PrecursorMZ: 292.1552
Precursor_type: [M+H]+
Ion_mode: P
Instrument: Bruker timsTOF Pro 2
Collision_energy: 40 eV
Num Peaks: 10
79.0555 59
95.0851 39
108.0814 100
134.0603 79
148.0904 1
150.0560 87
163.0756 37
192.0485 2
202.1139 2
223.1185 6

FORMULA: C16H21NO4
PRECURSOR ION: C16H22NO4+
SMILES: OC(=O)c1ccc(NC(=O)C2C(C)OC(C)C2C)cc1C
